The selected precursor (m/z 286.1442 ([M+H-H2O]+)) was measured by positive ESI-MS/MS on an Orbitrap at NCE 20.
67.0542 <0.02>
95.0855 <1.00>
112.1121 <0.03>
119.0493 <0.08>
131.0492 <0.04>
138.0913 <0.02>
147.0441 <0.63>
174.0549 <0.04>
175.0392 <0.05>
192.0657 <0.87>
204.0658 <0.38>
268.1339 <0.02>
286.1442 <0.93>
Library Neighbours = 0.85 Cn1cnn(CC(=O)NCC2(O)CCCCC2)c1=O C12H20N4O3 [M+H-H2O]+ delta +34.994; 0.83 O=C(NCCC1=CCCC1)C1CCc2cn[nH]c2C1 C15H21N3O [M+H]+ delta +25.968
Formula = C17H21NO4
Precursor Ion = C17H20NO3+
Smiles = OC1(CNC(=O)C2Cc3ccccc3C(=O)O2)CCCCC1
